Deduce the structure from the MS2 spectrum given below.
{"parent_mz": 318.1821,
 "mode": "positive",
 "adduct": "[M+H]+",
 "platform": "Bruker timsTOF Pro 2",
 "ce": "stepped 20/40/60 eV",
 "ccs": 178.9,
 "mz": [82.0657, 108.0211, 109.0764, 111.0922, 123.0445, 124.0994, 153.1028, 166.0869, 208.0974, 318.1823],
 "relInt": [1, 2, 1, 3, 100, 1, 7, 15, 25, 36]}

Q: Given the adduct [M+H]+, what is the neutral mass? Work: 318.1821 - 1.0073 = 317.1748 Da.
10 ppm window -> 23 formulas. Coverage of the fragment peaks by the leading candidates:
C14H24FN3O4 -0.8 ppm, 83%
C17H23N3O3 +2.8 ppm, 99%
C11H24N7O2P +6.0 ppm, 83%
C10H20FN9O2 +7.6 ppm, 84%
Note: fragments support C17H23N3O3 best. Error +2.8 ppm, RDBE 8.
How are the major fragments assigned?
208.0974 C11H14NO3+, loss of C6H10N2
166.0869 C9H12NO2+, loss of C8H12N2O
153.1028 C8H13N2O+, loss of C9H11NO2
123.0445 C7H7O2+, loss of C10H17N3O
111.0922 C6H11N2+, loss of C11H13NO3
Q: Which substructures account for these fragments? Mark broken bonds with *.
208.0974 *C1COCCN1C(=O)c1ccc(CC)o1
166.0869 *CCN(*)C(=O)c1ccc(CC)o1
153.1028 *OCC(*)c1c(C)nn(C)c1C
123.0445 *C(=O)c1ccc(CC)o1
Compound: CCc1ccc(C(=O)N2CCOCC2c2c(C)nn(C)c2C)o1; Formula: C17H23N3O3
